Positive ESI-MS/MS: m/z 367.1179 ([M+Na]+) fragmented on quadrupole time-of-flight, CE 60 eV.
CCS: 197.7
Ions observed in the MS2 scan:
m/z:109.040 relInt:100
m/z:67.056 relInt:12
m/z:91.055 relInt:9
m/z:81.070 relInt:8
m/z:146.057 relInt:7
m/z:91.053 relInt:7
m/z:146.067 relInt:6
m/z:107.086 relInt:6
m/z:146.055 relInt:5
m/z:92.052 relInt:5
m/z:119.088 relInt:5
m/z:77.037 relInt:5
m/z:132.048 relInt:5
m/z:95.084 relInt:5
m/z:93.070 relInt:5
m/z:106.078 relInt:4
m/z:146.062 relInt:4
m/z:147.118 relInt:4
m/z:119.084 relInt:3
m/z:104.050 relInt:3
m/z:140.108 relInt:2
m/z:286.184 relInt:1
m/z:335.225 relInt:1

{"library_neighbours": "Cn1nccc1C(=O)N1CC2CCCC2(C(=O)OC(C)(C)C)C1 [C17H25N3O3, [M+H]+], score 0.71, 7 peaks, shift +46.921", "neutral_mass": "344.1285", "candidate_formulas": "C17H17FN4O3 (+0.6 ppm), C11H18FN8O2P (+3.6 ppm), C12H26ClFN4S2 (+4.5 ppm), C11H26Cl2N6S (-8.7 ppm), C14H27ClFO4P (-9.5 ppm); 72 CHNOPSFCl formulas within 10 ppm", "formula": "C17H17FN4O3", "name": "N-[(3,5-dimethyl-1,2-oxazol-4-yl)methyl]-1-(4-fluoro-2-methylphenyl)-4-hydroxy-1H-pyrazole-3-carboxamide", "smiles": "Cc1cc(F)ccc1-n1cc(O)c(C(=O)NCc2c(C)noc2C)n1"}
